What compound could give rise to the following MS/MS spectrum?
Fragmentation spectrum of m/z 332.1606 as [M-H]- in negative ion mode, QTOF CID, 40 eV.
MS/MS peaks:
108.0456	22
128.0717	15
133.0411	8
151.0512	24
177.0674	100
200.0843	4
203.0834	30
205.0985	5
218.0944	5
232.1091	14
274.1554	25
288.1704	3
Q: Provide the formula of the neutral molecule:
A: C17H23N3O4
Q: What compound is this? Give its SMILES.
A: Cc1ccc(C(=O)NC2CC(N(CC(=O)O)CC3CC3)C2)c(=O)[nH]1
